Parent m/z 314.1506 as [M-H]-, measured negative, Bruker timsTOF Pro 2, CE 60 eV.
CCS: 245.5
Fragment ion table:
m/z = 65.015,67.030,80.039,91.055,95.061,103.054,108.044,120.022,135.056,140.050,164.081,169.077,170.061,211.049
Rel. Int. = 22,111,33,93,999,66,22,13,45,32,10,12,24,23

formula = C17H21N3O3
name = 2-[N-ethyl-1-(1-ethyl-1H-pyrazol-4-yl)formamido]-3-phenylpropanoic acid
smiles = n1cc(C(=O)N(CC)C(Cc2ccccc2)C(=O)O)cn1CC
